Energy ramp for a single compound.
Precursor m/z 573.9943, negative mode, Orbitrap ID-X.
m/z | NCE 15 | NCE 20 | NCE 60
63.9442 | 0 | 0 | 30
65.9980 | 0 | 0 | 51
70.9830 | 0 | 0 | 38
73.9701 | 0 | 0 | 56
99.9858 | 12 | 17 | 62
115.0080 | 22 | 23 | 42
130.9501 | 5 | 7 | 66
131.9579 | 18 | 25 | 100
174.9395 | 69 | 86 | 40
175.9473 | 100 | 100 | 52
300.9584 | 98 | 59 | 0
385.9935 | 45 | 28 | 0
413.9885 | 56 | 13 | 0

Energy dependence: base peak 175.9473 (C4H2NO3S2-) at low CE -> 131.9579 (C3H2NOS2-) at high CE.
ADDUCT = [M-H]-
FRAGMENTS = 175.9473 C4H2NO3S2-, 131.9579 C3H2NOS2-, 130.9501 C3HNOS2-, 115.0080 C2H3N4S-, 99.9858 C3H2NOS-, 70.9830 C2HNS-, 65.9980 C3NO-
FORMULA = C17H17N7O8S4
SMILES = COC1(NC(=O)C2SC(=C(C(N)=O)C(=O)O)S2)C(=O)N2C(C(=O)O)=C(CSc3nnnn3C)CSC21
NAME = cefotetan
